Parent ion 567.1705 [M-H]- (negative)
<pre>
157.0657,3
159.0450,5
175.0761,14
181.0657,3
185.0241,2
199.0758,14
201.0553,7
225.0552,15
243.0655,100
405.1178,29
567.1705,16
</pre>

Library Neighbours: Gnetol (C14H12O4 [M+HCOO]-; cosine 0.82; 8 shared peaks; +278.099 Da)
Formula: C26H32O14
Fragments: 405.1178 C20H21O9-, 243.0655 C14H11O4-, 225.0552 C14H9O3-
Class: Phenylpropanoids and polyketides > Stilbenes > Stilbene glycosides
Np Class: Shikimates and Phenylpropanoids / Stilbenoids
Name: Mulberroside A
Smiles: C1(CO)OC(Oc2cc(O)cc(C=Cc3ccc(OC4OC(CO)C(O)C(O)C4O)cc3O)c2)C(O)C(O)C1O
Instrument: Orbitrap ID-X
Collision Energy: NCE 20/30/60 merged
